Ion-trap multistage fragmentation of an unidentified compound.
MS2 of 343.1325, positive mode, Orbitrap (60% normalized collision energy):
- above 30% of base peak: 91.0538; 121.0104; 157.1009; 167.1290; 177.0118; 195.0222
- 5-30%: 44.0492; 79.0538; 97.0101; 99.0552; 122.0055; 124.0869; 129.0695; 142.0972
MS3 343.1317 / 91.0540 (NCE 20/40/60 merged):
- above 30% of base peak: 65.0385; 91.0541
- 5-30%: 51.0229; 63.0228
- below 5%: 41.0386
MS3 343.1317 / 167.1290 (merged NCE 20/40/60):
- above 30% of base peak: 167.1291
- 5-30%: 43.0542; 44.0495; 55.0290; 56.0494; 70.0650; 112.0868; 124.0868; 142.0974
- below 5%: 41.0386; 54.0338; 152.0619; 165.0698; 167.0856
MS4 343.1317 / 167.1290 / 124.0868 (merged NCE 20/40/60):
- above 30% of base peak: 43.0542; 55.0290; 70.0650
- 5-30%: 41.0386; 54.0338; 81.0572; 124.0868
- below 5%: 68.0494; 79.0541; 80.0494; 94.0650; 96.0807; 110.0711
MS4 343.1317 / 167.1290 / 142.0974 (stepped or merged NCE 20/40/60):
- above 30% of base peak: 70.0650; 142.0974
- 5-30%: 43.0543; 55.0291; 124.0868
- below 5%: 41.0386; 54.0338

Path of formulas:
C16H19N6OS+, minus C8H4N2OS gives C8H15N4+, minus C2H5N gives C6H10N3+
{"adduct": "[M+H]+", "formula": "C16H18N6OS", "name": "5-[3-(PROPAN-2-YL)-5H,6H,7H,8H-[1,2,4]TRIAZOLO[4,3-A]PYRAZINE-7-CARBONYL]-3-(THIOPHEN-2-YL)-1H-PYRAZOLE", "smiles": "CC(C)c1nnc2n1CCN(C(=O)c1cc(-c3cccs3)[nH]n1)C2"}
